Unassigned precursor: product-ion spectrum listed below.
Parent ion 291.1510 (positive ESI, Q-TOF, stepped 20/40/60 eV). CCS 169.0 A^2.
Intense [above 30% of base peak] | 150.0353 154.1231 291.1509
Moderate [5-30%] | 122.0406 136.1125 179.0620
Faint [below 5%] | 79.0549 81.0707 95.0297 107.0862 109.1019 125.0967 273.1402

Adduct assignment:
[M+H]+
Assigned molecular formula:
C16H19FN2O2
What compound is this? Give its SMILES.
OC1CCN(Cc2nc3cc(F)ccc3o2)C12CCCC2
